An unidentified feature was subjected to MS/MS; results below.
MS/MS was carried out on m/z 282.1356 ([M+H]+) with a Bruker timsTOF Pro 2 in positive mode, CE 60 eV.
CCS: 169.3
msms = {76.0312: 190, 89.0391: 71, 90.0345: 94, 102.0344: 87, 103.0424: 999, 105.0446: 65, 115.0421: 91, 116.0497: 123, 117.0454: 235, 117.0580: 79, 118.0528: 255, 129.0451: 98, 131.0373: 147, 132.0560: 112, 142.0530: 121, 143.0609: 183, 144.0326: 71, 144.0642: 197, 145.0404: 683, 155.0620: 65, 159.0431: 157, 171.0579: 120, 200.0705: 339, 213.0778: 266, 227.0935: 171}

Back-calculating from [M+H]+, 282.1356 - 1.0073 yields a neutral mass of 281.1283 Da.
Exam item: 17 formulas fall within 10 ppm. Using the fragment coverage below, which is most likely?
C7H17ClFN9 +1.3 ppm, 74%
C12H16FN5O2 -1.7 ppm, 85%
C15H15N5O +2.4 ppm, 94%
C13H20N3O2P -3.5 ppm, 89%
C12H19N5OS -9.6 ppm, 79%
Note: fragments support C15H15N5O best. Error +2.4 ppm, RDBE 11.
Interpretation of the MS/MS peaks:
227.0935 C12H11N4O+, loss of C3H5N
213.0778 C11H9N4O+, loss of C4H7N
200.0705 C10H8N4O+, loss of C5H8N
The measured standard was 2-[2-(2-methylpropyl)-5-oxo-5H,6H-[1,2,4]triazolo[1,5-c]quinazolin-6-yl]acetonitrile (C15H15N5O), SMILES CC(C)Cc1nc2c3ccccc3n(CC#N)c(=O)n2n1.
